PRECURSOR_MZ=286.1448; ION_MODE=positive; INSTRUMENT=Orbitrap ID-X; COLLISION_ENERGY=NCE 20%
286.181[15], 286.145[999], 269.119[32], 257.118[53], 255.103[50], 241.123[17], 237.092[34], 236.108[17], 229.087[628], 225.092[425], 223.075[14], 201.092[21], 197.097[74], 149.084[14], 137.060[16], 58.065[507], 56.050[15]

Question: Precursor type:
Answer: [M+H]+
Question: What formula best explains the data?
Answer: C17H19NO3
Question: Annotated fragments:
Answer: 229.087 C14H13O3+, 225.092 C15H13O2+, 58.065 C3H8N+
Question: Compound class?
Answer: Alkaloids and derivatives > Amaryllidaceae alkaloids > Galanthamine-type amaryllidaceae alkaloids
Question: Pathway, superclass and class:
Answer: Alkaloids / Tyrosine alkaloids
Question: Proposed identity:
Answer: Galanthaminone
Question: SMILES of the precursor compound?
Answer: COc1ccc2c3c1OC1CC(=O)C=CC31CCN(C)C2
Question: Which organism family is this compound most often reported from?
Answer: Amaryllidaceae
